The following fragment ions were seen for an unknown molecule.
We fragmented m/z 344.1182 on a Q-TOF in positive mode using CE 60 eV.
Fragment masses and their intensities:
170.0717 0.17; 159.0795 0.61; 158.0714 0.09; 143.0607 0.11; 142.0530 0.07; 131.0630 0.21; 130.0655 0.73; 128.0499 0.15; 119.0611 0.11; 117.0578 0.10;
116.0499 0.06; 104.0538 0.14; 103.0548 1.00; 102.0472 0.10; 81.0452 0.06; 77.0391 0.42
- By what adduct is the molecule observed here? [M+H]+
- Write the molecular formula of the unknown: C16H17N5O2S
- List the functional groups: aniline nitrogen, sulfonamide, benzene ring, pyrazole
- Elucidated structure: O=S(=O)(Nc1cc(-c2ccccc2)n[nH]1)c1cnn(C2CCC2)c1
